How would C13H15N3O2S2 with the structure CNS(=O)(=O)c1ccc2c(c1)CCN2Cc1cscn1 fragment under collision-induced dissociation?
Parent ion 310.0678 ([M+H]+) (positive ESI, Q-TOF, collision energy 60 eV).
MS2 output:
# S, above 30% of base peak
134.0603,118.0653 [C8H8N+],98.0060 [C4H4NS+]
# M, 5-30%
215.0637 [C12H11N2S+],187.0391,156.0808,132.0806 [C9H10N+],117.0576 [C8H7N+],111.0068,110.9904 [C5H3OS+],110.0137,109.0106 [C6H5S+],106.0654,91.0543 [C7H7+],70.9953
# W, below 5%
154.0657
CCS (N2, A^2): 172.6
